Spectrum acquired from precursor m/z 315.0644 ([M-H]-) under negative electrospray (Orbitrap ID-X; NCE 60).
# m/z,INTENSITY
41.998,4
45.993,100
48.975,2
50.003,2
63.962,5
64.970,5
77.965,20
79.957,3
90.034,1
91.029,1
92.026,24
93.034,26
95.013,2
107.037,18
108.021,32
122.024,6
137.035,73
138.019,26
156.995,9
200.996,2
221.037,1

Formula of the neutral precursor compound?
C12H16N2O6S
Groups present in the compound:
carboxylic acid, nitro, sulfonamide, benzene ring
Putative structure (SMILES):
[N+](=O)([O-])c1ccccc1S(=O)(=O)NC(CC(C)C)C(=O)O
